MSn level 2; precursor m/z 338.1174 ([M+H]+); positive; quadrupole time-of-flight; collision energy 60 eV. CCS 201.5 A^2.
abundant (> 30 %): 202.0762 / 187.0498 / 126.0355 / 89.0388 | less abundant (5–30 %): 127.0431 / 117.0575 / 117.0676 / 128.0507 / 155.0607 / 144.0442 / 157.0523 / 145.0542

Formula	C15H19N3O4S
Smiles	c12cc(S(=O)(=O)N(CC)CC)ccc1nc(O)cc2C(=O)NC
